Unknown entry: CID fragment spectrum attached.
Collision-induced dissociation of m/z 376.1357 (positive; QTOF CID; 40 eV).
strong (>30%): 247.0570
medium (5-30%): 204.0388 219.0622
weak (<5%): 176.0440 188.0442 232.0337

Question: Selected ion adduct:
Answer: [M+H]+
Question: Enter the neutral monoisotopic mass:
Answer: 375.1282
Question: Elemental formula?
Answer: C20H19F2NO4
Question: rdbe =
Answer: 11
Question: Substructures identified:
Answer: carboxylic acid; amide; methoxy; benzene ring; piperidine; aryl fluoride
Question: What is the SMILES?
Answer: COc1ccc(-c2ccc(C(=O)N3CCC(C(=O)O)CC3)c(F)c2)c(F)c1
